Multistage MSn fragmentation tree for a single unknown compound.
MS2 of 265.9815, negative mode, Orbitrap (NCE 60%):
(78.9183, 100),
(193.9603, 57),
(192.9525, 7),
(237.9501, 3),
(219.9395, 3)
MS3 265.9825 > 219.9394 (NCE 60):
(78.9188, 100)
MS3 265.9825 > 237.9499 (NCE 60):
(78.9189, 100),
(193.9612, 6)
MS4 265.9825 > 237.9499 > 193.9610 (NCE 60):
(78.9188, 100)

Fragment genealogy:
C11H9BrNO2- -(C2H6O)-> C9H3BrNO-
C11H9BrNO2- -(C2H4)-> C9H5BrNO2- -(CO2)-> C8H5BrN-
{"adduct": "[M-H]-", "formula": "C11H10BrNO2", "class": "Organoheterocyclic compounds / Indoles and derivatives", "np_class": "Alkaloids / Tryptophan alkaloids / Simple indole alkaloids", "smiles": "CCOC(=O)c1c[nH]c2cc(Br)ccc12", "name": "ethyl 6-bromo-1H-indole-3-carboxylate"}
